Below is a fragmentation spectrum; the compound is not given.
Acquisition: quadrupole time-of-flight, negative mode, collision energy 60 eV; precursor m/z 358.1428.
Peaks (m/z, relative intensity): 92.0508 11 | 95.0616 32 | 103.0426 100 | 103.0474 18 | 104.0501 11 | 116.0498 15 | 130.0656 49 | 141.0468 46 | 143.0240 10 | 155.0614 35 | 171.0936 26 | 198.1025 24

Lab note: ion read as [M-H]-, so M = 358.1428 + 1.0073 = 359.1501 Da.
Elemental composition C19H17N7O (+1.7 ppm, RDBE 15), picked from 67 formulas within 10 ppm.
Subformula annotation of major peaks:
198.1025 C12H12N3-, loss of C7H4N4O
171.0936 C11H11N2-, loss of C8H5N5O
155.0614 C10H7N2-, loss of C9H9N5O
104.0501 C7H6N-, loss of C12H10N6O
103.0426 C7H5N-, loss of C12H11N6O
95.0616 C5H7N2-, loss of C14H9N5O
92.0508 C6H6N-, loss of C13H10N6O
In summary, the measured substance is Cc1nn(-c2ccccc2)c(C)c1C(=O)Nc1cccc(-c2nnn[nH]2)c1, of composition C19H17N7O.
